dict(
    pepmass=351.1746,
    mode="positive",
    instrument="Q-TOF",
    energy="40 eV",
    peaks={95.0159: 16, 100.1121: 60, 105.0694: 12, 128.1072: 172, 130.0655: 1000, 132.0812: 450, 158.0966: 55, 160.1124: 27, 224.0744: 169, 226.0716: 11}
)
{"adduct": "[M+H]+", "neutral_mass": "350.1664", "candidate_formulas": "C18H26N2O3S (+2.6 ppm), C16H23FN6S (-4.5 ppm), C18H23FN2O4 (+9.0 ppm), C15H28ClFN4S (-9.7 ppm); 53 CHNOPSFCl formulas within 10 ppm", "formula": "C18H26N2O3S", "fragments": "132.0812 C9H10N+, 130.0655 C9H8N+, 128.1072 C7H14NO+", "groups": "amide; sulfonamide; benzene ring; piperidine", "smiles": "CCS(=O)(=O)N1Cc2ccccc2CC1C(=O)N1CCCC(C)C1"}
